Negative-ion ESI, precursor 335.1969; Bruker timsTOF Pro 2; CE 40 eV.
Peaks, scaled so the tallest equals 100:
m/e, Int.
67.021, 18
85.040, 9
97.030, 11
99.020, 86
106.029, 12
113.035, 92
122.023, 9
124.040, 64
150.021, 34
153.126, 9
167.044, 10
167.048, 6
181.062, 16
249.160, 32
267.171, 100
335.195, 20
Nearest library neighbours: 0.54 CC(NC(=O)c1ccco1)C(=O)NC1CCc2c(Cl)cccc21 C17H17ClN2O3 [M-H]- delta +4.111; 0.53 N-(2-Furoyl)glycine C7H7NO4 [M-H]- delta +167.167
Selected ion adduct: [M-H]-
What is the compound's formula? C18H28N2O4
Assign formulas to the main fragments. 267.171 C14H23N2O3-; 249.160 C14H21N2O2-; 181.062 C8H9N2O3-; 150.021 C7H4NO3-; 124.040 C6H6NO2-; 113.035 C4H5N2O2-; 106.029 C6H4NO-; 99.020 C3H3N2O2-
The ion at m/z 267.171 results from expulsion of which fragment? C4H4O
Structure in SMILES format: CC(C)(C)C1CCC(O)(CNC(=O)CNC(=O)c2ccoc2)CC1
